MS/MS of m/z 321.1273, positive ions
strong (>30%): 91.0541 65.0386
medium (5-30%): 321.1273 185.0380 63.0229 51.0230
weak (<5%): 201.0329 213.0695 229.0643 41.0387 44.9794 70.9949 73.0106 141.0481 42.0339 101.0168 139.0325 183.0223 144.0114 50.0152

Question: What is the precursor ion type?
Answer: [M+H]+
Question: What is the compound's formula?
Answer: C16H20N2O3S
Question: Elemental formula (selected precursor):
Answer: C16H21N2O3S+
Question: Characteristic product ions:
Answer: 91.0541 = benzyl/tropylium
Question: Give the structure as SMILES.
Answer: c1(NCCOCc2ccccc2)nc(C)c(C(=O)OCC)s1
Question: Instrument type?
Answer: Orbitrap ID-X, MSn scans merged into one pseudo-MS2
Question: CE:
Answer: merged NCE 20/30/40/60
